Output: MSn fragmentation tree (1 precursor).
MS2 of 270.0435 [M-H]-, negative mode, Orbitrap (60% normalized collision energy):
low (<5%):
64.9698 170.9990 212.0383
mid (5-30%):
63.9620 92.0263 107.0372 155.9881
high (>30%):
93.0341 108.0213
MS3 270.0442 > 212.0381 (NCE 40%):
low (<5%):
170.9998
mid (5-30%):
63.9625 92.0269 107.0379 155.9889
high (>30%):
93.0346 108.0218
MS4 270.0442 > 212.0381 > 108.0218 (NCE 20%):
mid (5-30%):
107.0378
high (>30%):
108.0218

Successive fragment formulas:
C11H12NO5S- -(C2H2O2)-> C9H10NO3S-
Molecular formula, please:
C11H13NO5S
Structure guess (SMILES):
C=CCNS(=O)(=O)c1ccc(OCC(=O)O)cc1
